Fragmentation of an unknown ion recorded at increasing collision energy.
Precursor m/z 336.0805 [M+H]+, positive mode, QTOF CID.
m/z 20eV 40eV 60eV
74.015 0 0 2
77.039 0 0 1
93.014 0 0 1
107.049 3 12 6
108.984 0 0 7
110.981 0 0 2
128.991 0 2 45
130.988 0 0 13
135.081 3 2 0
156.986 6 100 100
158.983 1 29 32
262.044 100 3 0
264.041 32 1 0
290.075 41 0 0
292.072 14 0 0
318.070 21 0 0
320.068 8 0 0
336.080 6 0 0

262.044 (C14H10ClFNO+) rules the low-energy spectrum, and 156.986 (C7H3ClFO+) rules the high-energy one.
Question: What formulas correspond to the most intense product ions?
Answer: 318.070 C17H14ClFNO2+, 290.075 C16H14ClFNO+, 262.044 C14H10ClFNO+, 156.986 C7H3ClFO+, 128.991 C6H3ClF+
Question: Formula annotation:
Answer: C17H15ClFNO3
Question: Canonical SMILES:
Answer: CC(Cc1ccc(NC(=O)c2ccc(Cl)cc2F)cc1)C(=O)O
Question: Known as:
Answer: 3-[4-(4-chloro-2-fluorobenzamido)phenyl]-2-methylpropanoic acid
